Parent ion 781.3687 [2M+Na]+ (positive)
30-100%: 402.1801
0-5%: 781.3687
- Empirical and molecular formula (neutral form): C22H25N3O3
- Which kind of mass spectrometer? Bruker timsTOF Pro 2
- CE: 20/40/60 eV combined
- Collision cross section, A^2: 274.8
